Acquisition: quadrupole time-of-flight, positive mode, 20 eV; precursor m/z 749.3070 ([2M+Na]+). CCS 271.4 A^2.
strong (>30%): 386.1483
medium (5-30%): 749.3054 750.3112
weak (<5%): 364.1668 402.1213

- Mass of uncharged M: 363.1583
- Based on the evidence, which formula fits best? C21H21N3O3
- Which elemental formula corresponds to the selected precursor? C42H42N6NaO6+
- Main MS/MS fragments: 386.1483 C21H21N3NaO3+
